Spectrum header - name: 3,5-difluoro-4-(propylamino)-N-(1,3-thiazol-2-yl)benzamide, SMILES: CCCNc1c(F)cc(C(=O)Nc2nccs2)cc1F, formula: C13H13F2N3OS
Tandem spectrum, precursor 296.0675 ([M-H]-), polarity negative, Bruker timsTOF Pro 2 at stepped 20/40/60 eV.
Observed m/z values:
{"mz": [87.011, 97.994, 127.024, 152.019, 195.025, 238.080, 253.012, 296.068], "intensity": [21, 77, 54, 65, 370, 428, 30, 1000]}
CCS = 168.5
